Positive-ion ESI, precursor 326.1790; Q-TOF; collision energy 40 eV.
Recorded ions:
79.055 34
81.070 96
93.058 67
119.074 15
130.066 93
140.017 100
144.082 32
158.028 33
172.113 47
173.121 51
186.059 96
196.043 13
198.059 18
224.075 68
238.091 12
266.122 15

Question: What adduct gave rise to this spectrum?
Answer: [M+H]+
Question: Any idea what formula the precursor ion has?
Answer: C17H28NO3S+
Question: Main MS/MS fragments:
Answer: 224.075 C11H14NO2S+, 186.059 C8H12NO2S+, 140.017 C6H6NOS+, 130.066 C9H8N+, 81.070 C6H9+
Question: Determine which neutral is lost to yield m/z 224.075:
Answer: C6H14O
Question: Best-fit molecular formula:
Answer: C17H27NO3S
Question: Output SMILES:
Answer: CCS(=O)(=O)c1ccc(NC2CCC(OC(C)C)CC2)cc1
